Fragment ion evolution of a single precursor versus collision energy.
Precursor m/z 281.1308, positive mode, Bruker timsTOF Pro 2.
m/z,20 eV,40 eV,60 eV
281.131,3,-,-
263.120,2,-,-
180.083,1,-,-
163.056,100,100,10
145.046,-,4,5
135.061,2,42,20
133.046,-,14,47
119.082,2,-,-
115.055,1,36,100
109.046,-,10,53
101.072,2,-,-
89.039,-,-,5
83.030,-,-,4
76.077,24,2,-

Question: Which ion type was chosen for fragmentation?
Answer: [M+H]+
Question: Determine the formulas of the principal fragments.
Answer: 163.056 C10H8FO+; 135.061 C9H8F+; 133.046 C9H6F+; 109.046 C7H6F+; 76.077 C3H10NO+
Question: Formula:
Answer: C14H17FN2O3
Question: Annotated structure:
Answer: C(=O)(NCC(C)O)NC(C)c1cc2cccc(F)c2o1
